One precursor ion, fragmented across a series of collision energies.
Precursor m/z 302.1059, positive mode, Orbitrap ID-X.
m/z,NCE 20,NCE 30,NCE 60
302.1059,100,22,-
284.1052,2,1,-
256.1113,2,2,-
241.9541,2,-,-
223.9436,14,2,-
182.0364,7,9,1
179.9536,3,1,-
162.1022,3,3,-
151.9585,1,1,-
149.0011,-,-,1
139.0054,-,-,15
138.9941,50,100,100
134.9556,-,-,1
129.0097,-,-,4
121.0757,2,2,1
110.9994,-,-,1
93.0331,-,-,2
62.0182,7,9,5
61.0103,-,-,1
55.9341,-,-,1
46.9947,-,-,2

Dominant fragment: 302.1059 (C16H17ClN3O+) at low energy, 138.9941 (C7H4ClO+) at high energy.
1. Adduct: [M+H]+
2. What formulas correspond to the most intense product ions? 138.9941 C7H4ClO+
3. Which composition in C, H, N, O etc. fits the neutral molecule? C16H16ClN3O
4. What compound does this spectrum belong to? 1-(2-chlorobenzoyl)-4-(2-pyridinyl)piperazine
5. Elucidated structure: O=C(c1ccccc1Cl)N1CCN(c2ccccn2)CC1
